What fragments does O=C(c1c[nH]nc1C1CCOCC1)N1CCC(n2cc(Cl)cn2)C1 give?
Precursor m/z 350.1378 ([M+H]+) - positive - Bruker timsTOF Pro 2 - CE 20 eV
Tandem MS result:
133.076 11 | 151.087 4 | 161.072 4 | 172.064 51 | 179.082 100 | 350.138 44
CCS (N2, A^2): 179.2
